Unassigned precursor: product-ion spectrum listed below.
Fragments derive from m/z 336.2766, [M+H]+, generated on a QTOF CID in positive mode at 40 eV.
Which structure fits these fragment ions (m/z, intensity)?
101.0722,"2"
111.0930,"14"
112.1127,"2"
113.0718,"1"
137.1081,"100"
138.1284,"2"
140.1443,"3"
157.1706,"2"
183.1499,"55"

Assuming [M+H]+, what neutral mass results? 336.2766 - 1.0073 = 335.2693 Da.
Got 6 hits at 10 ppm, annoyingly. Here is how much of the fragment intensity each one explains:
C15H34FN5O2 -1.0 ppm, 4%
C18H33N5O +2.4 ppm, 91%
C16H38N3O2P -2.5 ppm, 4%
C17H38ClN3O -3.0 ppm, 1%
C15H37N5OS -7.6 ppm, 4%
Formula C18H33N5O matches the most product ion signal (+2.4 ppm, 5 rings plus double bonds).
Observed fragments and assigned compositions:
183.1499 C10H19N2O+, loss of C8H15N3
137.1081 C8H13N2+, loss of C10H21N3O
111.0930 C6H11N2+, loss of C12H23N3O
Q: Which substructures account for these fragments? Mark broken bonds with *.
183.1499 *C(=O)NCCCN1CCC(C)CC1
137.1081 *C(C)c1c(C)nn(C)c1C
111.0930 *c1c(C)nn(C)c1C
The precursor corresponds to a C18H33N5O species with structure Cc1nn(C)c(C)c1C(C)NC(=O)NCCCN1CCC(C)CC1.
